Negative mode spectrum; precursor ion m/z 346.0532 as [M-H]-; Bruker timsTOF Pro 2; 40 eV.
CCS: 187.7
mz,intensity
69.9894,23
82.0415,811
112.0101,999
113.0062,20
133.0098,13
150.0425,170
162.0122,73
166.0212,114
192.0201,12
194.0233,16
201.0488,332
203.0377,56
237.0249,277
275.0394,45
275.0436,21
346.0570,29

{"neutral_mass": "347.0608", "formula": "C15H14ClN5OS", "smiles": "Cc1n[nH]nc1C(=O)Nc1nc(C)c(Cc2ccccc2Cl)s1", "name": "N-{5-[(2-chlorophenyl)methyl]-4-methyl-1,3-thiazol-2-yl}-5-methyl-2H-1,2,3-triazole-4-carboxamide"}
